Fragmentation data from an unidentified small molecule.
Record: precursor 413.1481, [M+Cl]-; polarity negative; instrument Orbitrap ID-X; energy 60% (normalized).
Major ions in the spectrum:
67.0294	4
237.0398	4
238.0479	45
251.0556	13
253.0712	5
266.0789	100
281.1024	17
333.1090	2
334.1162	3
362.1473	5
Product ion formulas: 362.1473 C19H18N6O2-, 281.1024 C15H13N4O2-, 253.0712 C13H9N4O2-, 251.0556 C13H7N4O2-, 67.0294 C3H3N2-. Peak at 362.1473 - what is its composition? C19H18N6O2-. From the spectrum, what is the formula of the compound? C20H22N6O2. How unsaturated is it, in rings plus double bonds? 13. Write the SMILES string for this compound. CCn1nccc1C(=O)Nc1cc(-c2cc3c(OC)cccc3n2CC)[nH]n1.
